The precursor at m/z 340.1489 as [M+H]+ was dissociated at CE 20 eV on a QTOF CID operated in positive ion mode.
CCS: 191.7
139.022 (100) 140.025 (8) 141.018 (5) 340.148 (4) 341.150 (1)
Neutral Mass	339.1405
Formula	C19H21N3OS
Name	4-{[4-(2,5-dimethylthiophene-3-carbonyl)piperazin-1-yl]methyl}benzonitrile
Smiles	C(c1ccc(C#N)cc1)N1CCN(C(=O)c2cc(C)sc2C)CC1
